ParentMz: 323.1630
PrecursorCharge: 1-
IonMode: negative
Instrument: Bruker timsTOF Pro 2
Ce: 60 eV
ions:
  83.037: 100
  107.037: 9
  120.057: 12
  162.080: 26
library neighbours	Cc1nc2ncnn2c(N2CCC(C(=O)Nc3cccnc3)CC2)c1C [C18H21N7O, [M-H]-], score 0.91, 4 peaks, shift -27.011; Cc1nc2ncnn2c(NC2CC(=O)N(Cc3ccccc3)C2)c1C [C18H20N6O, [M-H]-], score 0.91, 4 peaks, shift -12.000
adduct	[M-H]-
formula	C17H20N6O
fragments	162.080 C7H8N5-
smiles	N(CCNc1c(C)c(C)nc2ncnn12)C(=O)c1cccc(C)c1
